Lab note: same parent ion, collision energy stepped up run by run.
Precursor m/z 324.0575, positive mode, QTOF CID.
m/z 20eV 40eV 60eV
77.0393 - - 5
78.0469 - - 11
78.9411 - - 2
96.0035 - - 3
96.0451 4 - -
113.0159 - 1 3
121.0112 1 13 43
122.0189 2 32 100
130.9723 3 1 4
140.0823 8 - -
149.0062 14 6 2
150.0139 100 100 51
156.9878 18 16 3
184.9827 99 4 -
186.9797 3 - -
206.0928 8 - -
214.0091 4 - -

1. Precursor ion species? [M+H]+
2. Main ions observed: 184.9827 C8H6ClOS+; 156.9878 C7H6ClS+; 149.0062 C8H5OS+; 122.0189 C7H6S+; 121.0112 C7H5S+
3. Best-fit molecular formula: C14H14ClN3O2S
4. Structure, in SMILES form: O=C(NCc1nc(C2CC2)no1)C1CC1c1ccc(Cl)s1
